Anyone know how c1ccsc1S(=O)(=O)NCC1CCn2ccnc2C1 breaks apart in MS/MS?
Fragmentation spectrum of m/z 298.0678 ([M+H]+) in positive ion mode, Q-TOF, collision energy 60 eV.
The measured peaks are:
81.045 6 C4H5N2+
82.053 3 C4H6N2+
83.061 5 C4H7N2+
94.053 2 C5H6N2+
95.061 2 C5H7N2+
106.053 8 C6H6N2+
107.060 6 C6H7N2+
119.061 7 C7H7N2+
121.077 100 C7H9N2+
133.077 3 C8H9N2+
CCS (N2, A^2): 160.8
